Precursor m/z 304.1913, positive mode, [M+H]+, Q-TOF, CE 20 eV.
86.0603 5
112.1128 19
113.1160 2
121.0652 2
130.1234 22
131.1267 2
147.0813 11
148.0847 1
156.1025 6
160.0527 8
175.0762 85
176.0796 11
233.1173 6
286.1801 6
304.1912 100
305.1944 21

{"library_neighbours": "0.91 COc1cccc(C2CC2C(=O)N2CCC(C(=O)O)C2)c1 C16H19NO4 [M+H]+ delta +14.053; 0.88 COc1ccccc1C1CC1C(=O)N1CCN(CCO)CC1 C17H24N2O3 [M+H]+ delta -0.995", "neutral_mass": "303.1834", "candidate_formulas": "C15H26FNO4 (-1.9 ppm), C18H25NO3 (+1.9 ppm), C13H26ClN5O (+4.7 ppm), C16H24F3NO (+10.0 ppm); 12 CHNOPSFCl formulas within 10 ppm", "formula": "C18H25NO3", "smiles": "COc1ccccc1C1CC1C(=O)N1CC(C)OC(C)(C)C1"}
